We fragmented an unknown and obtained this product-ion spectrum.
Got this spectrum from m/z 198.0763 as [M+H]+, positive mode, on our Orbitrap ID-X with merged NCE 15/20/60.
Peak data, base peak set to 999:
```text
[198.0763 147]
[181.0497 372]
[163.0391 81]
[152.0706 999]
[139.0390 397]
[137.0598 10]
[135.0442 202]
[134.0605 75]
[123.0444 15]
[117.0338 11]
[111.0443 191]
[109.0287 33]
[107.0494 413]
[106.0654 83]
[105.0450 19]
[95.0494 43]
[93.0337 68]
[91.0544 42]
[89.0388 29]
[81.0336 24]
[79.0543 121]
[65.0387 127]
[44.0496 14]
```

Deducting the [M+H]+ adduct from the precursor gives 198.0763 - 1.0073 = 197.0690 Da.
3 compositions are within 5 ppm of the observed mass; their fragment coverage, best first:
C9H11NO4 +1.1 ppm, 97%
C7H13F2NOS +2.2 ppm, 26%
C6H12FNO5 -4.7 ppm, 0%
The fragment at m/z 152.0706 argues against C7H13F2NOS, since only C9H11NO4 gives a fit, namely C8H10NO2+.
Fragment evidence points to C9H11NO4; deviation +1.1 ppm, 5 rings plus double bonds.
Main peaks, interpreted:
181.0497 C9H9O4+, loss of ammonia (H3N)
152.0706 C8H10NO2+, loss of formic acid (or H2O + CO) (CH2O2)
135.0442 C8H7O2+, loss of CH5NO2
111.0443 C6H7O2+, loss of C3H5NO2
107.0494 C7H7O+, loss of C2H5NO3; hydroxybenzyl
Cleavage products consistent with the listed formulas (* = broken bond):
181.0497 *C(Cc1ccc(O)c(O)c1)C(=O)O
152.0706 *C(N)Cc1ccc(O)c(O)c1
135.0442 *C(*)Cc1ccc(O)c(O)c1
111.0443 *c1ccc(O)c(O)c1
Any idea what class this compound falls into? Organic acids and derivatives > Carboxylic acids and derivatives
Output: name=Dl-dopa; formula=C9H11NO4; smiles=NC(Cc1ccc(O)c(O)c1)C(=O)O
